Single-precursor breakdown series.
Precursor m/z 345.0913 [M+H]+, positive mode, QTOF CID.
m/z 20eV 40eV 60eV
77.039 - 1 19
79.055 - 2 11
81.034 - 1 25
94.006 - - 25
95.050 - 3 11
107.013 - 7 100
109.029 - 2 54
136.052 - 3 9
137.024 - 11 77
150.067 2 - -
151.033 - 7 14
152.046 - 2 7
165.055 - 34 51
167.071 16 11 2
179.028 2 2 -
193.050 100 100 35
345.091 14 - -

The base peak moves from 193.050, C10H9O4+, at the lowest energy to 107.013, C6H3O2+, at the highest.
{"formula": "C17H16N2O4S", "name": "N-(3-cyano-4,5-dimethylthiophen-2-yl)-8-methoxy-2,3-dihydro-1,4-benzodioxine-6-carboxamide", "smiles": "c12cc(C(=O)Nc3sc(C)c(C)c3C#N)cc(OC)c1OCCO2"}
